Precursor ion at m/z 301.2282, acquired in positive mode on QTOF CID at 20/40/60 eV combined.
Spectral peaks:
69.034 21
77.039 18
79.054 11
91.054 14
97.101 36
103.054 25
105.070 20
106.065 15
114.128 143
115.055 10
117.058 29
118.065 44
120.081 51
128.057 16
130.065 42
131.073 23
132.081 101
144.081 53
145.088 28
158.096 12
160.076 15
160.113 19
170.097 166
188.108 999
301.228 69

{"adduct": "[M+H]+", "formula": "C19H28N2O", "smiles": "CC(NCC1CCCCC1)c1cccc(N2CCCC2=O)c1", "name": "1-(3-{1-[(cyclohexylmethyl)amino]ethyl}phenyl)pyrrolidin-2-one"}
